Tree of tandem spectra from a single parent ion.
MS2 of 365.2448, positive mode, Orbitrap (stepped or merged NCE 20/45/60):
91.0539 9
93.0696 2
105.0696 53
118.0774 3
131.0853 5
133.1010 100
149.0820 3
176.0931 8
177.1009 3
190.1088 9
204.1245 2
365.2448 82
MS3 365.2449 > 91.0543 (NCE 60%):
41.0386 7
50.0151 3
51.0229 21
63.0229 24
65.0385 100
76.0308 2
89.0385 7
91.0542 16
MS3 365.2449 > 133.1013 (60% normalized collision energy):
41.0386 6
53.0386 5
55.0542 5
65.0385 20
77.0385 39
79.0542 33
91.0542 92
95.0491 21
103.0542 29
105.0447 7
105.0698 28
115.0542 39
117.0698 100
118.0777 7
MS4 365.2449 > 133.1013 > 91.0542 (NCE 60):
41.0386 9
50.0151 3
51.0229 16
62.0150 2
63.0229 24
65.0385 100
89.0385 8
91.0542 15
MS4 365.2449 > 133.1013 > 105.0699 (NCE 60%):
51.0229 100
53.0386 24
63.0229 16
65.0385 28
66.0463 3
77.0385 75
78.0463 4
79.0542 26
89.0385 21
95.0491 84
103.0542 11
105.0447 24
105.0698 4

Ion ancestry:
C21H29N6+ -(C14H22N6)-> C7H7+
C21H29N6+ -(C11H16N6)-> C10H13+ -(C3H6)-> C7H7+
C21H29N6+ -(C11H16N6)-> C10H13+ -(C2H4)-> C8H9+
Which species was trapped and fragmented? [M+H]+
Candidate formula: C21H28N6
Predicted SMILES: CCc1nnc2cc(N3CCN(Cc4ccc(C(C)C)cc4)CC3)cnn12
